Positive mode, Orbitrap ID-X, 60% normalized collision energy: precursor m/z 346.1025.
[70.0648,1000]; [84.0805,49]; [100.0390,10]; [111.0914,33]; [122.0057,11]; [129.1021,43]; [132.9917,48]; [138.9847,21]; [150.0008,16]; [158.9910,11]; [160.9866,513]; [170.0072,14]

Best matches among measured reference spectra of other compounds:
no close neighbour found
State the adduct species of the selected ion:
[M+H]+
Composition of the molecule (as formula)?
C14H17F2N3O3S
Precursor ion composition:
C14H18F2N3O3S+
Rings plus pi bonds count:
7
Give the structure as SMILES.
CNC(=O)C1CCCN1C(=O)CNC(=O)c1ccsc1C(F)F
